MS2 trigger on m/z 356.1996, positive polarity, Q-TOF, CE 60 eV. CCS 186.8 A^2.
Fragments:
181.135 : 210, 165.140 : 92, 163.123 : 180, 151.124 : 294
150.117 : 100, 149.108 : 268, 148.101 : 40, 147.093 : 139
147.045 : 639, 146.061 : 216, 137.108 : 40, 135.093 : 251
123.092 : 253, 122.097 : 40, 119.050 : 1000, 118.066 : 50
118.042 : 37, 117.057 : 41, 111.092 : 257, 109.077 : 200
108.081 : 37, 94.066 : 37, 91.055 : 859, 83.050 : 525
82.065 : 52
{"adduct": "[M+H]+", "formula": "C20H25N3O3", "smiles": "N(CC1CCOC1c1c(C)nn(C)c1C)C(=O)c1ccc2c(c1)COC2", "name": "N-{[(2S,3R)-2-(1,3,5-trimethyl-1H-pyrazol-4-yl)oxolan-3-yl]methyl}-1,3-dihydro-2-benzofuran-5-carboxamide"}
